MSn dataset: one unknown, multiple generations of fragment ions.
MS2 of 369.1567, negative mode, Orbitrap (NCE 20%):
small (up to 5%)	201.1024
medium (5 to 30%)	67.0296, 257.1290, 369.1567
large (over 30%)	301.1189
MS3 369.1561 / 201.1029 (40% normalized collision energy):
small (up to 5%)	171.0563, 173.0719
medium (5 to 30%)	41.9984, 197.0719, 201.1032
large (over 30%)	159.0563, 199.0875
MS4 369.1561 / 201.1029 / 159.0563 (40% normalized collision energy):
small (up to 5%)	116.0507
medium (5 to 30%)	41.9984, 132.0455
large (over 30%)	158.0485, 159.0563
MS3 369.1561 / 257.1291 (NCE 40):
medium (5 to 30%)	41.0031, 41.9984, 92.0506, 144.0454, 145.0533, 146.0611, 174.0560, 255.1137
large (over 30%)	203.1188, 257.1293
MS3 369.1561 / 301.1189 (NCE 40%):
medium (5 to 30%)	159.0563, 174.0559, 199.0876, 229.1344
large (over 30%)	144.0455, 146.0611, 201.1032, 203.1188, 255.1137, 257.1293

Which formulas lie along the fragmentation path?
C19H21N4O4-, minus C7H8N2O3 gives C12H13N2O-, minus C3H6 gives C9H7N2O-
C19H21N4O4-, minus C4H4N2O2 gives C15H17N2O2-
C19H21N4O4-, minus C3H4N2 gives C16H17N2O4-
{"adduct": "[M-H]-", "formula": "C19H22N4O4", "smiles": "O=C(CCn1ccnc1)Nc1cccc(C(=O)N2CCCCC2C(=O)O)c1"}
